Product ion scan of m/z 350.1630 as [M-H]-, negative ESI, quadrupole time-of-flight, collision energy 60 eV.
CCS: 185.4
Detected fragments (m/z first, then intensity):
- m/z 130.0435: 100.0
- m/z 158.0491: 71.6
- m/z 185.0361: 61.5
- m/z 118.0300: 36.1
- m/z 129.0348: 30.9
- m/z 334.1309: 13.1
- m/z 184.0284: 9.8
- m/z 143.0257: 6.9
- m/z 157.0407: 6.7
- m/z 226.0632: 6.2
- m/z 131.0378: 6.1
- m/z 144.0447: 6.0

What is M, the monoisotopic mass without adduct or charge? 351.1695. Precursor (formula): C19H20N5O2-. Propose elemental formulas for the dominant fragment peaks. 334.1309 C18H16N5O2-; 226.0632 C12H8N3O2-; 185.0361 C10H5N2O2-; 157.0407 C9H5N2O-; 143.0257 C8H3N2O-. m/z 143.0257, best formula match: C8H3N2O-. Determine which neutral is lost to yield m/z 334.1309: CH4. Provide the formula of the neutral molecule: C19H21N5O2. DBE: 12. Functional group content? amide, methoxy, benzene ring, pyrrolidine, pyrazole. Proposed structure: COc1ccc(-c2n[nH]cc2C(=O)N2CCC(c3cnn(C)c3)C2)cc1.
